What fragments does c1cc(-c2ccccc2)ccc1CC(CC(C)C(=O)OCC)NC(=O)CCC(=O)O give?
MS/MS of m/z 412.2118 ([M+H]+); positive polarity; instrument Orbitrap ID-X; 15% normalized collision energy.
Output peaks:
strong (>30%): 266.1534
medium (5-30%): 412.2114 366.1691 348.1591
weak (<5%): 295.1688
